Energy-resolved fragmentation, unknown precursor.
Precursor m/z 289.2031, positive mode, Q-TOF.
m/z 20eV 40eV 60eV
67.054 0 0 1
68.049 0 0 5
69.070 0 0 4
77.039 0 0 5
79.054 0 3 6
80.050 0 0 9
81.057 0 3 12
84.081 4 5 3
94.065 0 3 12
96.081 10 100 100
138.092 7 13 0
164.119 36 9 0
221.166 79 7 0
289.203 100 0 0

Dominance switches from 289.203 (C16H25N4O+) to 96.081 (C6H10N+) across the collision energy range.
1. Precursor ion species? [M+H]+
2. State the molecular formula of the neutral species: C16H24N4O
3. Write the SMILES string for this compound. C1CCN(Cc2ncc(C(C)(C)C)o2)C1Cn1cccn1
4. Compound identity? 5-tert-butyl-2-({2-[(1H-pyrazol-1-yl)methyl]pyrrolidin-1-yl}methyl)-1,3-oxazole
